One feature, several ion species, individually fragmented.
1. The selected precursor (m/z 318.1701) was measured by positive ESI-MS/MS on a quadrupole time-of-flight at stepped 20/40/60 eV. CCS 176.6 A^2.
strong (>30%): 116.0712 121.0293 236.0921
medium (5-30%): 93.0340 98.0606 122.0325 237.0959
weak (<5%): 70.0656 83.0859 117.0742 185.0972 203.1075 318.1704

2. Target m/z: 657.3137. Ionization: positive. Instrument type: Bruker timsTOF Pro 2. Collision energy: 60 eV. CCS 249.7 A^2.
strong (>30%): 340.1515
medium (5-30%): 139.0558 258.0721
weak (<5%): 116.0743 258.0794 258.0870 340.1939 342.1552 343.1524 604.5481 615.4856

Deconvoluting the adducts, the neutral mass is 317.1628 from 318.1701 as [M+H]+, 317.1622 from 657.3137 as [2M+Na]+.
- Formula: C18H23NO4
- What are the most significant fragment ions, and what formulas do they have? from the [2M+Na]+ precursor, 340.1515 C18H23NNaO4+, 258.0721 C12H13NNaO4+
- Proposed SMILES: O=C(O)C1CCN(C(=O)c2ccccc2OC2CCCCC2)C1
